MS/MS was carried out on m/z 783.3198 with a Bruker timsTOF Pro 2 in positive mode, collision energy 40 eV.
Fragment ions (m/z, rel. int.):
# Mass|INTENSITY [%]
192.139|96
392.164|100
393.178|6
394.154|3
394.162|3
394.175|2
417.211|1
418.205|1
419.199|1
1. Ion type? [2M+H]+
2. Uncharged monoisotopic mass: 391.1566
3. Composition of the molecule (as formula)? C19H25N3O4S
4. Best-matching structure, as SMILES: c1cccc(OCC2CCN(C(=O)c3[nH]c(C)c(S(N)(=O)=O)c3C)CC2)c1
